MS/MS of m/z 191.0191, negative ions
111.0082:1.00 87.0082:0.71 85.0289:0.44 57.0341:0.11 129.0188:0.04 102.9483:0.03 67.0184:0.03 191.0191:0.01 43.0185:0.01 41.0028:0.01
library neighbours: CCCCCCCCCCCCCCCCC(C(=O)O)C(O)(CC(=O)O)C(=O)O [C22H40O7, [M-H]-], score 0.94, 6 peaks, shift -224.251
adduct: [M-H]-
formula: C6H8O7
precursor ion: C6H7O7-
fragments: 129.0188 C5H5O4-, 111.0082 C5H3O3-, 87.0082 C3H3O3-, 85.0289 C4H5O2-, 57.0341 C3H5O-
rdbe: 3
np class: Fatty acids > Fatty Acids and Conjugates
name: citric acid
smiles: O=C(O)CC(O)(CC(=O)O)C(=O)O
instrument: Orbitrap ID-X
collision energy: 30% (normalized)
